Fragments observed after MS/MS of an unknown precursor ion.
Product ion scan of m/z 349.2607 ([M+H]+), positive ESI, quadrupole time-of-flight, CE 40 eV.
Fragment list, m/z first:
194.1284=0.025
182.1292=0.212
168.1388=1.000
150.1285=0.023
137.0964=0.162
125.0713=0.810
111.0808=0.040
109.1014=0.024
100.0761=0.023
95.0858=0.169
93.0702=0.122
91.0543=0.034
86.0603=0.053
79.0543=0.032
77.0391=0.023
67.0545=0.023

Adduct [M+H]+ -> M = 349.2607 - 1.0073 = 348.2534 Da
The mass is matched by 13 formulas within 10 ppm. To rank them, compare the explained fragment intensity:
C19H32N4O2 +2.6 ppm, 98%
C12H29FN10O +7.0 ppm, 96%
C17H37N2O3P -2.2 ppm, 50%
C16H33FN4O3 -0.7 ppm, 48%
C16H36N4O2S -7.1 ppm, 48%
Equal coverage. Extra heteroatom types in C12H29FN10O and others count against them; C19H32N4O2 stands (+2.6 ppm, RDBE 6).
Product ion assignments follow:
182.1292 C9H16N3O+, loss of C10H17NO
168.1388 C10H18NO+, loss of C9H15N3O
137.0964 C9H13O+, loss of C10H20N4O
125.0713 C6H9N2O+, loss of C13H24N2O
95.0858 C7H11+, loss of C12H22N4O2
Substructures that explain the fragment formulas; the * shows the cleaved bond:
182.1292 *C1OCCN(C)C1c1ccnn1C
168.1388 *CNC1CCCC12CCOCC2
137.0964 *C1CCCC12CCOCC2
125.0713 *NCC1OCCN(C)C1*
Final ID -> CN1CCOC(CNC2CCCC23CCOCC3)C1c1ccnn1C | C19H32N4O2
